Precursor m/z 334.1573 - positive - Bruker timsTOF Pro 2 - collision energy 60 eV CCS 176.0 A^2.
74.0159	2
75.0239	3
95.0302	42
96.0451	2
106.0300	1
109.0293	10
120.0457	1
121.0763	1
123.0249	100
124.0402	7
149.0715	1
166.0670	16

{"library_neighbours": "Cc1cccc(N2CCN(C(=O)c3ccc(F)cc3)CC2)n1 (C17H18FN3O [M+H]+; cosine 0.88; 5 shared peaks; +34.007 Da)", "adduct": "[M+H]+", "neutral_mass": "333.1489", "candidate_formulas": "C15H25FNO4P (-1.5 ppm), C17H20FN3O3 (+3.5 ppm), C15H17F2N7 (-4.0 ppm), C13H24F4NO2P (+5.8 ppm); 47 CHNOPSFCl formulas within 10 ppm", "formula": "C17H20FN3O3", "fragments": "166.0670 C9H9FNO+, 123.0249 C7H4FO+, 95.0302 C6H4F+", "smiles": "CN(C)Cc1ccoc1C(=O)NCCNC(=O)c1ccc(F)cc1"}
